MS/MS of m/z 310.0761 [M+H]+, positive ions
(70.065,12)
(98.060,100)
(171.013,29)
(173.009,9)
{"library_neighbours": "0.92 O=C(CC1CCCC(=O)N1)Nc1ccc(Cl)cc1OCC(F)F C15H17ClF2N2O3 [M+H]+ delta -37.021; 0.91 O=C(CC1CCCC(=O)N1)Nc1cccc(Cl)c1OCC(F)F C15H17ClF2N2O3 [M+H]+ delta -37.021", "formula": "C14H13ClFN3O2", "rdbe": "9", "smiles": "o1nc(-c2cccc(Cl)c2F)nc1CC1CCCC(=O)N1", "instrument": "Bruker timsTOF Pro 2", "collision_energy": "40 eV", "ccs": "168.4"}
